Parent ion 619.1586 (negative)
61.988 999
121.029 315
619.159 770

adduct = [M+Cl]-
candidate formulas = C30H32O12 (-0.3 ppm), C21H42FO11PS2 (+0.3 ppm), C18H32F4N6O9S (+0.8 ppm), C25H32F4O11 (+1.9 ppm), C29H36ClF3N2OS2 (-3.0 ppm); 372 CHNOPSFCl formulas within 5 ppm
formula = C30H32O12
fragments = 121.029 C7H5O2-
class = Terpene glycosides
np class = Terpenoids > Monoterpenoids
groups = ester, alcohol, glycoside, benzene ring
smiles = CC12CC3(O)OC(O1)C1(COC(=O)c4ccccc4)C3CC21OC1OC(COC(=O)c2ccccc2)C(O)C(O)C1O
name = Benzoylpaeoniflorin
main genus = Paeonia
instrument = Orbitrap ID-X
collision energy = NCE 20/30/60 merged
